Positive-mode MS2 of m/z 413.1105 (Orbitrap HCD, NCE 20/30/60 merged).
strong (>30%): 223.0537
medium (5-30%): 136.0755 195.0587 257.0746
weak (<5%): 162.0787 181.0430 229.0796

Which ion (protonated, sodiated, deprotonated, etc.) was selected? [M+H]+
Monoisotopic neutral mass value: 412.1028
Which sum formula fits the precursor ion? C20H21N4O2S2+
For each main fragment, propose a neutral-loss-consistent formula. 223.0537 C10H11N2O2S+, 195.0587 C9H11N2OS+, 136.0755 C8H10NO+
Fragment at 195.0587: C9H11N2OS+
Precursor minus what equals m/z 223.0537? C10H10N2S
Give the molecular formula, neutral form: C20H20N4O2S2
From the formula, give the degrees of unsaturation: 13
Identify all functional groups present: amide; thioether; benzene ring; thiazole; pyrimidine
Identify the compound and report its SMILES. Cc1nc(-c2ccccc2NC(=O)CC2CSc3nc(C)c(C)c(=O)n32)cs1
